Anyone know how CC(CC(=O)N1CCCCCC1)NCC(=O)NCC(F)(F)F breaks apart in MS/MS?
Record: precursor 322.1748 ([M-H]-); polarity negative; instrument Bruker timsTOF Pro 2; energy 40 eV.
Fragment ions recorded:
big peaks [> 30 %]: [155.0438]
mid-size peaks [5–30 %]: [68.9958,68.9983,115.0298,115.0330,135.0347,135.0393,135.0438]
small peaks [≤ 5 %]: [162.0564]
